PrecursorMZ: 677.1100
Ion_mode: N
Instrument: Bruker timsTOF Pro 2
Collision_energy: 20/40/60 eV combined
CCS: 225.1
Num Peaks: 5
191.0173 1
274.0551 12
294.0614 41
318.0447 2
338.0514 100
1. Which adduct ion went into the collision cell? [2M-H]-
2. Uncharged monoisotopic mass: 339.0577
3. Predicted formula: C15H14FNO5S
4. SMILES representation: O=C(O)C1CN(S(=O)(=O)c2ccc3ccccc3c2F)CCO1
5. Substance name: 4-[(1-fluoronaphthalen-2-yl)sulfonyl]morpholine-2-carboxylic acid
